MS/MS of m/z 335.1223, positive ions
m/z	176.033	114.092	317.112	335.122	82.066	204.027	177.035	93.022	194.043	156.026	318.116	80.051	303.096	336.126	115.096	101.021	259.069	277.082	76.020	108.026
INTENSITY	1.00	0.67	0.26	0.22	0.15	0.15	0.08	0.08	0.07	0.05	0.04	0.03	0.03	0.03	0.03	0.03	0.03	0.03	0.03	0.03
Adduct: [M+H]+
Formula: C14H17F3N2O4
Neutral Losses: H2O (water) to 317.112, CH4O (methanol) to 303.096
Smiles: COC1CC(CO)N(C(=O)c2ccc(OCC(F)(F)F)cn2)C1
Instrument: Bruker timsTOF Pro 2
Collision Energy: 20/40/60 eV combined
Ccs: 173.6
